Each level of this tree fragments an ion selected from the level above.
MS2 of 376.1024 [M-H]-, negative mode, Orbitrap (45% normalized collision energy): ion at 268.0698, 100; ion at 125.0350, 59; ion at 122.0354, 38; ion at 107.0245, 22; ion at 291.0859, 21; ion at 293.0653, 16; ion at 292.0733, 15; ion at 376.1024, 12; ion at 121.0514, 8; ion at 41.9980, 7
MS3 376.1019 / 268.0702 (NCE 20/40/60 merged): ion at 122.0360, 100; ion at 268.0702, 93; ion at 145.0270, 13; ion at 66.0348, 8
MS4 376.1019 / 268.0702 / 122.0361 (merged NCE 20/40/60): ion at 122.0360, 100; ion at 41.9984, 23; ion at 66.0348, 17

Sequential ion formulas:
C17H13F3N5O2-, minus C5H4N2O gives C12H9F3N3O-, minus C7H5F3 gives C5H4N3O-
formula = C17H14F3N5O2
smiles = Cc1cc(NC(=O)c2cccc(C(F)(F)F)c2)n(-c2nc(=O)cc(C)[nH]2)n1
